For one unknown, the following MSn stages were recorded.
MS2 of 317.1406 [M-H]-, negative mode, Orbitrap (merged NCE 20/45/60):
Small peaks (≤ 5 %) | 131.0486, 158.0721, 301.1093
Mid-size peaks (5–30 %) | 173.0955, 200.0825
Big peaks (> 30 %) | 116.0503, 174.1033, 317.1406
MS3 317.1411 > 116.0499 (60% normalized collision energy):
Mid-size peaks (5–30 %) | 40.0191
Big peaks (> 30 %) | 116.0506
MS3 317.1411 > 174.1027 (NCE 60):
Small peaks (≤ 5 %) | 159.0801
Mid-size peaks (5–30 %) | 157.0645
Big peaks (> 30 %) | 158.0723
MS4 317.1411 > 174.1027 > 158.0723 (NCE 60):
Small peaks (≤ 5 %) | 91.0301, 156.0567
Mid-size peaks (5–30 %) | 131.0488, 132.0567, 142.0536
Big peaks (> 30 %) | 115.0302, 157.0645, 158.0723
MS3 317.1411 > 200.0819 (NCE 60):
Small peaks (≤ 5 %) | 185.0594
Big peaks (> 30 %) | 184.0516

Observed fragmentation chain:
C19H17N4O- -(C11H11N3O)-> C8H6N-
C19H17N4O- -(C9H5NO)-> C10H12N3- -(CH4)-> C9H8N3-
C19H17N4O- -(C8H7N)-> C11H10N3O-
Neutral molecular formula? C19H18N4O. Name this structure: EiM08-38465. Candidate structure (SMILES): CC(C)c1nc2ccc(NC(=O)c3cccc4[nH]ccc34)cc2[nH]1.
